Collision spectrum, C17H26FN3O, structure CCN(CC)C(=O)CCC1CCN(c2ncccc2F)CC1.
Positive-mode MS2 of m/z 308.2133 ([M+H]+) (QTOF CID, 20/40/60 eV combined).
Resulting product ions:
Mass,abundance,assignment
72.045,5,C3H6NO+
74.097,17,C4H12N+
76.019,2,C5H2N+
95.086,3,C7H11+
96.025,13,C5H3FN+
100.076,10,C5H10NO+
113.051,6,C5H6FN2+
123.036,3,C6H4FN2+
125.052,56,C6H6FN2+
139.068,3,C7H8FN2+
151.067,5,C8H8FN2+
184.171,10,C11H22NO+
196.171,9,C12H22NO+
217.114,6,C13H14FN2+
235.125,20,C13H16FN2O+
308.214,100,C17H27FN3O+
Ion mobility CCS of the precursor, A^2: 168.5
